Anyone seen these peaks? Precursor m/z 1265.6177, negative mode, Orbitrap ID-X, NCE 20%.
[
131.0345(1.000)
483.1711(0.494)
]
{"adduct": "[M+HCOO]-", "formula": "C59H96O26", "fragments": "483.1711 C19H31O14-, 131.0345 C5H7O4-", "class": "Terpene glycosides", "np_class": "Terpenoids / Triterpenoids", "smiles": "CC1OC(OC2C(O)COC(OC3C(C)OC(OC4C(OC(=O)C56CCC(C)(C)CC5C5=CCC7C8(C)CC(O)C(OC9OC(C)C(O)C(O)C9O)C(C)(CO)C8CCC7(C)C5(C)CC6O)OC(C)C(O)C4O)C(O)C3O)C2O)C(O)C(O)C1O", "main_family": "Asteraceae"}
